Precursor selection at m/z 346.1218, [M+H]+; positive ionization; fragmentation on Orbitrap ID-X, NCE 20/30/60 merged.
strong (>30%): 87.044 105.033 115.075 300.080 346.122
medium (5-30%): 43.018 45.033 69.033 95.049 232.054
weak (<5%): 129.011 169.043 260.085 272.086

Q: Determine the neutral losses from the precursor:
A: C2H6O (ethanol) to 300.080
Q: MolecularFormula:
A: C17H19N3O3S
Q: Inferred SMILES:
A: CCOC(=O)CCCSc1ccc(NC(=O)c2ccccc2)nn1
